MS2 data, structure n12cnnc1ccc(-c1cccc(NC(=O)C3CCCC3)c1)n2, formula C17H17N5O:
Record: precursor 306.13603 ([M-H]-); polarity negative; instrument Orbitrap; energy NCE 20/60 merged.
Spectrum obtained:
peak_mz = 92.02504 i = 31
peak_mz = 119.03595 i = 473
peak_mz = 181.06416 i = 26
peak_mz = 183.06725 i = 21
peak_mz = 208.05130 i = 44
peak_mz = 209.07036 i = 23
peak_mz = 210.07809 i = 118
peak_mz = 213.10296 i = 34
peak_mz = 306.13589 i = 1000
